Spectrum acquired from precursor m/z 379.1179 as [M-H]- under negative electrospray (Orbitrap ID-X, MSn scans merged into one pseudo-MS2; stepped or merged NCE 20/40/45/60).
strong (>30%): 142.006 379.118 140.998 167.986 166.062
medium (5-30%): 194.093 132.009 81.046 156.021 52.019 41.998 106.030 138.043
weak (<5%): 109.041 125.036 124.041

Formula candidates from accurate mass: C17H21ClN4O4 (+0.1 ppm), C13H19F3N6O2S (+2.5 ppm), C13H22F2N6OS2 (-3.4 ppm), C13H28ClF2N2O2PS (-3.7 ppm), C11H21F4N4O4P (+4.0 ppm); 70 CHNOPSFCl formulas within 5 ppm. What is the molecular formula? C17H21ClN4O4. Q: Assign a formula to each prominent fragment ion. 194.093 C9H12N3O2-; 167.986 C7H3ClNO2-; 166.062 C7H8N3O2-; 142.006 C6H5ClNO-; 132.009 C7H2NO2-; 81.046 C4H5N2-; 52.019 C3H2N-; 41.998 CNO-. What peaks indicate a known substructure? 41.998 = cyanate. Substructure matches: amide; imide; methoxy; tertiary amine; urea; benzene ring; piperidine. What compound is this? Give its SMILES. COc1ccc(Cl)cc1NC(=O)CN1CCC2(CC1)NC(=O)N(C)C2=O.
